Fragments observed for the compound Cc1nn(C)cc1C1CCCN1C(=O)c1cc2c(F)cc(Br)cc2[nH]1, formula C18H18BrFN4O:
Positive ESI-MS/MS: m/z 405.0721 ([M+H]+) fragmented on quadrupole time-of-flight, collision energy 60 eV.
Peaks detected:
high [over 30%]: 184.9404, 211.9512 [C8H4BrFN+], 239.9462 [C9H4BrFNO+]
mid [5 to 30%]: 97.0766 [C5H9N2+], 109.0764 [C6H9N2+], 149.1080, 166.1347
low [up to 5%]: 70.0653 [C4H8N+], 93.0579, 108.0809 [C7H10N+], 133.0758 [C8H9N2+], 137.1076 [C8H13N2+], 161.0278
CCS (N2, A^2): 196.5
